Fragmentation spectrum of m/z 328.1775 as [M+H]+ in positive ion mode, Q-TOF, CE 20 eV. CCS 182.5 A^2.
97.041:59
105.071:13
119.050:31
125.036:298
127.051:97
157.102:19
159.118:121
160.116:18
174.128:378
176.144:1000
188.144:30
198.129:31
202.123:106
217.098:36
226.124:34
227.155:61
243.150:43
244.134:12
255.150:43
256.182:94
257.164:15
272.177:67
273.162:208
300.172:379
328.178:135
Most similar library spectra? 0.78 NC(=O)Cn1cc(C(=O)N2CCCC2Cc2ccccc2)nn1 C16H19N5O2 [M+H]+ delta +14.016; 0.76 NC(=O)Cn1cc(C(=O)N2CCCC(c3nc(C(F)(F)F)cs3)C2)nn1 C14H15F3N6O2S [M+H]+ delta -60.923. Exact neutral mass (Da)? 327.1695. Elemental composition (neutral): C17H21N5O2. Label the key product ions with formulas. 176.144 C12H18N+; 174.128 C12H16N+; 159.118 C12H15+. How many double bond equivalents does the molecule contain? 10. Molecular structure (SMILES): n1nc(C(=O)N2CCC(C)(c3ccc(C)cc3)C2)cn1CC(N)=O.
